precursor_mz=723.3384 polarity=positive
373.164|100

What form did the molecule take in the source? [2M+Na]+
What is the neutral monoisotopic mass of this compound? 350.1743
Which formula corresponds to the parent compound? C20H22N4O2
Identify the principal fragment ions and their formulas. 373.164 C20H22N4NaO2+
Instrument: Bruker timsTOF Pro 2
CE: 40 eV
CCS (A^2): 272.3
